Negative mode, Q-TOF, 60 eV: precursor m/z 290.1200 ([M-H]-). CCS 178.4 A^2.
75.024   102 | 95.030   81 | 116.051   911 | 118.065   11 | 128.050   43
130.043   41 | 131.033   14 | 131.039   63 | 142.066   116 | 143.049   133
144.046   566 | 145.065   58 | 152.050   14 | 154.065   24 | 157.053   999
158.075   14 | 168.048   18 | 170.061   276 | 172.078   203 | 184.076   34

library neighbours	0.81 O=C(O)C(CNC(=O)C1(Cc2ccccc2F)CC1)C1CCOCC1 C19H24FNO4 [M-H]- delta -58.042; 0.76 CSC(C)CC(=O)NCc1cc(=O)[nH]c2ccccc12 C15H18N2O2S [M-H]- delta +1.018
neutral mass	291.1271
candidate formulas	C7H20F2N5O3P (+0.3 ppm), C16H18FNO3 (+0.7 ppm), C11H21F4NOS (-2.5 ppm), C13H19F2NO4 (-3.2 ppm), C9H15F2N7O2 (+6.0 ppm); 23 CHNOPSFCl formulas within 10 ppm
formula	C16H18FNO3
fragments	157.053 C10H7NO-, 144.046 C9H6NO-, 116.051 C8H6N-
smiles	O=C(O)C1CCN(C(=O)C2(Cc3ccccc3F)CC2)C1
